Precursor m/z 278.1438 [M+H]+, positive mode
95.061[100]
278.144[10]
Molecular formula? C13H19N5S
Interpreted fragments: 95.061 C5H7N2+
Structural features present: tertiary amine; piperazine; pyrazole; thiazole
Annotation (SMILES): CC1CN(Cc2cnn(C)c2)CCN1c1nccs1
MS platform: Bruker timsTOF Pro 2
Which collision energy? 20 eV
Collision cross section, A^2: 161.5
